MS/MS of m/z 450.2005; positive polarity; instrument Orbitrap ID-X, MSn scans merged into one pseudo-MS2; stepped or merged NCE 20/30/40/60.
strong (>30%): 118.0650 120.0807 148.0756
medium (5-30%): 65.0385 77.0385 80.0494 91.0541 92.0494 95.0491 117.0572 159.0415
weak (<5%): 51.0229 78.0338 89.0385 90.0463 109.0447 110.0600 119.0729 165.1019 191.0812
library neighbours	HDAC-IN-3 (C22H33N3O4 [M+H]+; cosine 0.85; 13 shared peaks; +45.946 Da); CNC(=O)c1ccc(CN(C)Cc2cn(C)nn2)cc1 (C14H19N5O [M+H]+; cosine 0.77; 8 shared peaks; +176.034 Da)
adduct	[M+H]+
candidate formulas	C23H26F3N3O3 (+1.3 ppm), C20H31Cl2F2N5 (+1.7 ppm), C22H37Cl2NO2S (+2.3 ppm), C17H31N5O7S (-2.7 ppm), C20H33ClFN3O3S (+3.8 ppm); 86 CHNOPSFCl formulas within 5 ppm
formula	C23H26F3N3O3
smiles	O=C(NCc1cc2c([nH]c1=O)CCC2)NC(c1cccc(C(F)(F)F)c1)C1CCOCC1
